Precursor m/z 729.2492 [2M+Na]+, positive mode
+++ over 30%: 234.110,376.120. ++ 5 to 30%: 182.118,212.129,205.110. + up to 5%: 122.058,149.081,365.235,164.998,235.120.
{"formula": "C17H23NO5S", "precursor_ion": "C34H46N2NaO10S2+", "smiles": "CC1COCCN1C(=O)C1(S(=O)(=O)c2ccccc2)CCOCC1", "instrument": "Bruker timsTOF Pro 2", "collision_energy": "60 eV", "ccs": "259.0"}
